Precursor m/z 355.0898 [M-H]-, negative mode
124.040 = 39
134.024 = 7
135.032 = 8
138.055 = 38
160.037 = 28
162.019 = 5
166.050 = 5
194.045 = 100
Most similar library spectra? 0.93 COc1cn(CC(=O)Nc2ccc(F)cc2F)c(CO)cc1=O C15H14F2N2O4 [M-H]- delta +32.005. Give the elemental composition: C16H15F3N2O4. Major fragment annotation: 194.045 C9H8NO4-, 166.050 C8H8NO3-, 162.019 C8H4NO3-, 160.037 C7H5F3N-, 138.055 C7H8NO2-, 135.032 C7H5NO2-, 134.024 C7H4NO2-, 124.040 C6H6NO2-. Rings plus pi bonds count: 9. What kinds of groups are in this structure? amide, alcohol, methoxy, benzene ring, pyridine, trifluoromethyl. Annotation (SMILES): C(O)c1cc(=O)c(OC)cn1CC(=O)Nc1cccc(C(F)(F)F)c1. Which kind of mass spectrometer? Orbitrap ID-X. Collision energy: 30% (normalized).
